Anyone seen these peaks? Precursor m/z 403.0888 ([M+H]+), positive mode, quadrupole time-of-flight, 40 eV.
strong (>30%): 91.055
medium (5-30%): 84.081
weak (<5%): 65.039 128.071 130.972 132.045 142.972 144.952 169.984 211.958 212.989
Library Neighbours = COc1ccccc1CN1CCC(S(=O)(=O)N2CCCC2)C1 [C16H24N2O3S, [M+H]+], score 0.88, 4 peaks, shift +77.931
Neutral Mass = 402.0805
Formula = C20H19ClN2O3S
Precursor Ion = C20H20ClN2O3S+
Fragments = 91.055 C7H7+, 84.081 C5H10N+
Diagnostic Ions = 91.055 = benzyl/tropylium; 84.081 = tetrahydropyridinium (piperidine type)
Rdbe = 12
Smiles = O=C(c1cc(-c2ccc(Cl)s2)on1)N1CCC(OCc2ccccc2)CC1
